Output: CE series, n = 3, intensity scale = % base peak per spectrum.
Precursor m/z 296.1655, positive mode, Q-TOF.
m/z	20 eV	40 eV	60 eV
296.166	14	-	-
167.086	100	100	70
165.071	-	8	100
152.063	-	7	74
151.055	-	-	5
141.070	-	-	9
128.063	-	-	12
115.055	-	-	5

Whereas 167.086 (C13H11+) is the most intense fragment under gentle conditions, 165.071 (C13H9+) prevails under harsh ones.
Question: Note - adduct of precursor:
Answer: [M+H]+
Question: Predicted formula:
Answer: C19H21NO2
Question: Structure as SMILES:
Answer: O=C(O)C1CCCN(Cc2ccc(-c3ccccc3)cc2)C1
